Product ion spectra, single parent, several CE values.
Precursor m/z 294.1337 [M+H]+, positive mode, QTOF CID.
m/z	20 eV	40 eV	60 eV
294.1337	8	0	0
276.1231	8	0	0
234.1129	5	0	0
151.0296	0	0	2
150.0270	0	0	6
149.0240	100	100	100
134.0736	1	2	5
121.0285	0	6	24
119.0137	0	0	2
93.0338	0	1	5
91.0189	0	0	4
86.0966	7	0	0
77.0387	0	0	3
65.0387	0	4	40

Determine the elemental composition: C15H19NO5
Assigned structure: CC(C)CN(CCC(=O)O)C(=O)c1cccc2c1OCO2
